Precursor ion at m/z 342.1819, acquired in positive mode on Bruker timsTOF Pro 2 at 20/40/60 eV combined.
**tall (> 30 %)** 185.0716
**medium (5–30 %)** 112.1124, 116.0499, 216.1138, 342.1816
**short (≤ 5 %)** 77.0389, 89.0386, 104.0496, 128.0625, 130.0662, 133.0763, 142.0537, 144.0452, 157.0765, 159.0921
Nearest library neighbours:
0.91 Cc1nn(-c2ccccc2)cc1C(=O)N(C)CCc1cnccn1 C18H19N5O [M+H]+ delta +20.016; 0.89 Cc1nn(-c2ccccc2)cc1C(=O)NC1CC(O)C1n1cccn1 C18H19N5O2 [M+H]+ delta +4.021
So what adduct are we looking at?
[M+H]+
Q: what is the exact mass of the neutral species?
341.1739
Formula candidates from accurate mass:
C19H23N3O3 (+2.0 ppm), C15H27F3NO2P (+4.3 ppm), C24H23NO (-9.8 ppm); 42 CHNOPSFCl formulas within 10 ppm
Anyone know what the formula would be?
C19H23N3O3
Major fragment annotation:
216.1138 C12H14N3O+, 185.0716 C11H9N2O+, 112.1124 C7H14N+
Which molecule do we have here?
1-(N-methyl-3-methyl-1-phenyl-1H-pyrazole-4-amido)cyclohexane-1-carboxylic acid
Structure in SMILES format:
Cc1nn(-c2ccccc2)cc1C(=O)N(C)C1(C(=O)O)CCCCC1
